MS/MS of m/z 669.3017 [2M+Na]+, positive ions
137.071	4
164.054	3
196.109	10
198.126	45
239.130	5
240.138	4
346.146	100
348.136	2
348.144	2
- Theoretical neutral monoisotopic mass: 323.1555
- Give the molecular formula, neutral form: C17H25NO3S
- Formula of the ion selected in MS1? C34H50N2NaO6S2+
- Major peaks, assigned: 346.146 C17H25NNaO3S+, 198.126 C12H17NNa+, 196.109 C12H15NNa+
- Substructure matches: amide; sulfone; benzene ring; piperidine
- Candidate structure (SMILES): CC(C)S(=O)(=O)CC(=O)N1CCCCC1Cc1ccccc1
- MS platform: Bruker timsTOF Pro 2
- Which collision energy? 60 eV
- CCS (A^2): 249.6
